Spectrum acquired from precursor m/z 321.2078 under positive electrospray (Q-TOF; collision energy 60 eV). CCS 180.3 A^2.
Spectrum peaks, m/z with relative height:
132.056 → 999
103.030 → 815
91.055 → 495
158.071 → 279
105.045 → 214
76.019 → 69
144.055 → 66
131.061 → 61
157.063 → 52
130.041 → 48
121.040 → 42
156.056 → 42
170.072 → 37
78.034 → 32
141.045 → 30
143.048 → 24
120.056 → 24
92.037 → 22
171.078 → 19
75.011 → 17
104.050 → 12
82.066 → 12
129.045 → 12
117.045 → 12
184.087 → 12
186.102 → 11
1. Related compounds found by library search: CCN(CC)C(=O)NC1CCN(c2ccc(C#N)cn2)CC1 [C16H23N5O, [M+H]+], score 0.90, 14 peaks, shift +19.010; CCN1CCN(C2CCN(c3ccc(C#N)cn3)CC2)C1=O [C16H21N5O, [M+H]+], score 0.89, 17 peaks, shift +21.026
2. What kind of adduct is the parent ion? [M+H]+
3. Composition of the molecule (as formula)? C20H24N4
4. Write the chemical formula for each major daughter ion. 158.071 C9H8N3+, 132.056 C7H6N3+, 105.045 C6H5N2+, 103.030 C6H3N2+, 91.055 C7H7+
5. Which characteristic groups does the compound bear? secondary amine; nitrile; benzene ring; pyridine; piperidine
6. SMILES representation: CC(CNC1CCN(c2ccc(C#N)cn2)CC1)c1ccccc1
